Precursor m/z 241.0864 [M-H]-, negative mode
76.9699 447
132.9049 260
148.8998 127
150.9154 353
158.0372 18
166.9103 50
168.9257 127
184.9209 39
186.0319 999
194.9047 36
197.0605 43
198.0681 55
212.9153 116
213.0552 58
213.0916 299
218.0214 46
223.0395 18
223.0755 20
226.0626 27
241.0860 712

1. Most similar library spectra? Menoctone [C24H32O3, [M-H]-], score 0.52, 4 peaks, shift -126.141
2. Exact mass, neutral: 242.0943
3. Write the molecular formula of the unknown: C15H14O3
4. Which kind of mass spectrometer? Orbitrap ID-X, MSn scans merged into one pseudo-MS2
5. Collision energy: NCE 20/30/40/60 merged
